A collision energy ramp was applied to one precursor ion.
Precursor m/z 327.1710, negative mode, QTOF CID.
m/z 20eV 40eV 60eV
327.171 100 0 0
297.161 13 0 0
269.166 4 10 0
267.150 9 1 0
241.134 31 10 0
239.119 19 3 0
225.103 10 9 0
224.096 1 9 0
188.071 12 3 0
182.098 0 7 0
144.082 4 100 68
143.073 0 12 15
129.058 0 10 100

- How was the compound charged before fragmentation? [M-H]-
- Which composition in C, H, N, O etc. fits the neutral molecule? C19H24N2O3
- Please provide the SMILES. CCc1cccc2[nH]c(C(=O)N3CC(C)(C)OC4COCC43)cc12
